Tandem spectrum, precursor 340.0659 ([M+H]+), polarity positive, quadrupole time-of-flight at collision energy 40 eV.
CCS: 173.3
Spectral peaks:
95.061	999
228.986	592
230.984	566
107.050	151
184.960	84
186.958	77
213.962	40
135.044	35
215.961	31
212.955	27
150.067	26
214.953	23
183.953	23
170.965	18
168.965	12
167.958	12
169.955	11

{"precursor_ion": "C14H19BrN3O2+", "formula": "C14H18BrN3O2", "smiles": "n1(C)cc(CNCc2cc(OC)c(OC)cc2Br)cn1", "name": "[(2-bromo-4,5-dimethoxyphenyl)methyl][(1-methyl-1H-pyrazol-4-yl)methyl]amine"}
